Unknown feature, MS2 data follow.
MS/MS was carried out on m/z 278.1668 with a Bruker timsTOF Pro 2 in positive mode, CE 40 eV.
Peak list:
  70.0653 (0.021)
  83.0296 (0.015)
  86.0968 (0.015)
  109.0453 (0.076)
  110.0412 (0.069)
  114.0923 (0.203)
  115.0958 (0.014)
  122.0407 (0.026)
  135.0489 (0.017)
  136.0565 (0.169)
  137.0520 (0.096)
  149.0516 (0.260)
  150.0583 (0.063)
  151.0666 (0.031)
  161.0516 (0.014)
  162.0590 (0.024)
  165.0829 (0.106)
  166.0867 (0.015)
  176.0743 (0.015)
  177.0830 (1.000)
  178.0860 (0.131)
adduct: [M+H]+
formula: C15H20FN3O
smiles: CCn1c(CN(CCO)C2CC2)nc2cc(F)ccc21
